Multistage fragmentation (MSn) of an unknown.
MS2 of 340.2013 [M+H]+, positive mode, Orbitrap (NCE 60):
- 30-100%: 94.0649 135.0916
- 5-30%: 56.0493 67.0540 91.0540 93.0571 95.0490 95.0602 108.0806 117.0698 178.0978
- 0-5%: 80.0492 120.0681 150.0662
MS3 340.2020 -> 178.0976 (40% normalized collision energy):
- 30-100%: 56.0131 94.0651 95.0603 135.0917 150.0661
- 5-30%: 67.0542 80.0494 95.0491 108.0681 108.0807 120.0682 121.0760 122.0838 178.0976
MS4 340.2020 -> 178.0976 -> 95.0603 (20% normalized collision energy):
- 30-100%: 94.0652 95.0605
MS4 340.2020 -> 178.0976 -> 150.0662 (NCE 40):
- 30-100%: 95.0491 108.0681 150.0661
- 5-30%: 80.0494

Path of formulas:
C20H26N3O2+ -(C11H14O)-> C9H12N3O+ -(C4H5NO)-> C5H7N2+
C20H26N3O2+ -(C11H14O)-> C9H12N3O+ -(C2H4)-> C7H8N3O+
Question: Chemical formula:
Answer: C20H25N3O2
Question: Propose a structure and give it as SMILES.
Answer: Cn1nc(C2CC2)cc1CNC(=O)C1CCCOC1c1ccccc1
